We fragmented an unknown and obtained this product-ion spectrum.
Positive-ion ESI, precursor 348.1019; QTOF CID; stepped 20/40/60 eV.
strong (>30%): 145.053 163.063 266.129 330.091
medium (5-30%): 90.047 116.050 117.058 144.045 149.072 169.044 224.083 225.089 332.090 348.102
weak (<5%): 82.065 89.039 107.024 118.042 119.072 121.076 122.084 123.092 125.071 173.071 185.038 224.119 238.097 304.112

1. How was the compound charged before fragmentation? [M+H]+
2. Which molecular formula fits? C16H17N3O4S
3. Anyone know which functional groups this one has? carboxylic acid, aniline nitrogen, sulfonamide, benzene ring, imidazole
4. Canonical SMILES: O=C(O)c1cccc2c1N(S(=O)(=O)c1cn3c(n1)CCCC3)CC2
